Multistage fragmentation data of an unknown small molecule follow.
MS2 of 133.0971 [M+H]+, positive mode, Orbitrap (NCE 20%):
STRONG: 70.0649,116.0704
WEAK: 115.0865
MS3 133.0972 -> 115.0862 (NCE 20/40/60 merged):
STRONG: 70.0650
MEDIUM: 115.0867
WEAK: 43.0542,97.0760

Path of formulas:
C5H13N2O2+ -(H2O)-> C5H11N2O+
1. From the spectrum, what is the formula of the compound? C5H12N2O2
2. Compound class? Amino acids, peptides, and analogues
3. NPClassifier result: Amino acids and Peptides; Small peptides
4. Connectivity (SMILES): NCCCC(N)C(=O)O
5. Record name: D-ornithine
